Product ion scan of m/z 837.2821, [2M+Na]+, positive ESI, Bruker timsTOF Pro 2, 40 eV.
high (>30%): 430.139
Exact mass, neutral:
407.1481
What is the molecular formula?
C22H21N3O5
Top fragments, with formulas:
430.139 C22H21N3NaO5+
